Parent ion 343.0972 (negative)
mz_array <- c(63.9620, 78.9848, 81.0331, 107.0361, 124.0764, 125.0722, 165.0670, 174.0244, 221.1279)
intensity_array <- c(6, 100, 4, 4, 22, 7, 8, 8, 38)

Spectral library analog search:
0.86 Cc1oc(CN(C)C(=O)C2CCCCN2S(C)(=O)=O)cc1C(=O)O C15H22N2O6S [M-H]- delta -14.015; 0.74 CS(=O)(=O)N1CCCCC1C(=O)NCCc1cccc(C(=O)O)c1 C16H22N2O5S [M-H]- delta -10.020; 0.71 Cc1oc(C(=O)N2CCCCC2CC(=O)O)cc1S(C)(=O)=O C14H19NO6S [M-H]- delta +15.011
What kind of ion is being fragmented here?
[M-H]-
Write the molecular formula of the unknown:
C14H20N2O6S
Which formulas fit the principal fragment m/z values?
221.1279 C12H17N2O2-, 174.0244 C6H8NO3S-, 125.0722 C6H9N2O-, 124.0764 C7H10NO-, 78.9848 CH3O2S-
Proposed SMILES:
c1c(CN(C)C(=O)C2CCCN2S(C)(=O)=O)oc(C)c1C(=O)O
State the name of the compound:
5-{[1-(1-methanesulfonylpyrrolidin-2-yl)-N-methylformamido]methyl}-2-methylfuran-3-carboxylic acid
Instrument:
Bruker timsTOF Pro 2
Collision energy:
40 eV
CCS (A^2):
198.0
